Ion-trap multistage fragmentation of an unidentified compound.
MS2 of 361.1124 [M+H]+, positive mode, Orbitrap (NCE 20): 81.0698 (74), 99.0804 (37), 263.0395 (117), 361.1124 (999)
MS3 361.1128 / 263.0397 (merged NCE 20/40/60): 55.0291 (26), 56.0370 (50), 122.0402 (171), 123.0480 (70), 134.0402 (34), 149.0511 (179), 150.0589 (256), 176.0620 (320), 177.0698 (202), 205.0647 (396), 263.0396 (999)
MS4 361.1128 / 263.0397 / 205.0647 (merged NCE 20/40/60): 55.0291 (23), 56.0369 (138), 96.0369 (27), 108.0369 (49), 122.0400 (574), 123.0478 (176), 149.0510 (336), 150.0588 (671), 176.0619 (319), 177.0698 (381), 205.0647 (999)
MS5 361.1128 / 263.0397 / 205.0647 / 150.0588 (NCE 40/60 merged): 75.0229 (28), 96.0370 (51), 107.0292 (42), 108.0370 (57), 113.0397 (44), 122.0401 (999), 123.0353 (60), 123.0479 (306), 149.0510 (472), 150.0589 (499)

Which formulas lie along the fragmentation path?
C17H18FN4O2S+, minus C6H10O gives C11H8FN4OS+
FORMULA	C17H17FN4O2S
SMILES	O=c1c2nnc(SCC3CCCOC3)n2ccn1-c1ccc(F)cc1
